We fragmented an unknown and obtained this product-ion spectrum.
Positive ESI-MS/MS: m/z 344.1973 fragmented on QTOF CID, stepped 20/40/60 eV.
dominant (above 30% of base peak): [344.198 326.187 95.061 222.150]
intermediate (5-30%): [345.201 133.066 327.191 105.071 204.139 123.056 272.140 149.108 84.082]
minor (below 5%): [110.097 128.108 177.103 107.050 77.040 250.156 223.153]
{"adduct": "[M+H]+", "neutral_mass": "343.1896", "precursor_ion": "C19H26N3O3+", "formula": "C19H25N3O3", "rdbe": "9", "groups": "amide, benzene ring, morpholine, pyrazole", "smiles": "Cc1cc(CC(=O)N2CC(COc3ccccc3)OC(C)(C)C2)n[nH]1"}
